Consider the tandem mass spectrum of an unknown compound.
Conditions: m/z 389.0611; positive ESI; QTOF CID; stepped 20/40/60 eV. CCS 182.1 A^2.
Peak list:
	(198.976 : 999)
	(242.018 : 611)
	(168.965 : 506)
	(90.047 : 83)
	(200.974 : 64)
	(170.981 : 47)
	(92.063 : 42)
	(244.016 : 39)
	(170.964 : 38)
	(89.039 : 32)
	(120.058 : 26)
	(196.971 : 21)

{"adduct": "[M+H]+", "formula": "C17H17BrN4O2", "smiles": "COc1ccc(Br)cc1CN(C)Cc1nc(-c2ccccn2)no1", "name": "[(5-bromo-2-methoxyphenyl)methyl](methyl){[3-(pyridin-2-yl)-1,2,4-oxadiazol-5-yl]methyl}amine"}
